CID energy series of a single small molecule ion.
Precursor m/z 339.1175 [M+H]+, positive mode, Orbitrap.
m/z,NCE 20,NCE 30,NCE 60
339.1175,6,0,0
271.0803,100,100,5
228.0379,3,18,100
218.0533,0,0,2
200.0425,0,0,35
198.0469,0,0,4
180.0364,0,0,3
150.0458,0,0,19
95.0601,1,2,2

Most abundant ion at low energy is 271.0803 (C11H10F3N4O+); at high energy it is 228.0379 (C9H5F3N3O+).
Q: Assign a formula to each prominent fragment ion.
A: 271.0803 C11H10F3N4O+, 228.0379 C9H5F3N3O+, 200.0425 C8H5F3N3+
Q: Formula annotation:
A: C14H13F3N6O
Q: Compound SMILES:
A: c1(C(F)(F)F)nn(C)c2ncc(C(=O)NCCn3cccn3)cc12
